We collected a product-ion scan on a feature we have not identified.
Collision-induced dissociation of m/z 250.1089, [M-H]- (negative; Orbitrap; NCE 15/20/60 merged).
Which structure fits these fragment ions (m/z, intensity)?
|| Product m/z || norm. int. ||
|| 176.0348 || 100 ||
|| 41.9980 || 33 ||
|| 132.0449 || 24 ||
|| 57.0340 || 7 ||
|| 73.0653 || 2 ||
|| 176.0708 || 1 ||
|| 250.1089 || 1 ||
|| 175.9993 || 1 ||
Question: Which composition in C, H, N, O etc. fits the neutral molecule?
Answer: C13H17NO4
Question: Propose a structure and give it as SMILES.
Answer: Cc1cccc(NC(=O)OC(C)(C)C)c1C(=O)O
Question: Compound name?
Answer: Boc-2-amino-6-methylbenzoic acid
